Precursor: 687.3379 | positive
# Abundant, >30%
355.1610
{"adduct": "[2M+Na]+", "neutral_mass": "332.1736", "formula": "C18H24N2O4", "precursor_ion": "C36H48N4NaO8+", "instrument": "Bruker timsTOF Pro 2", "collision_energy": "40 eV", "ccs": "261.0"}
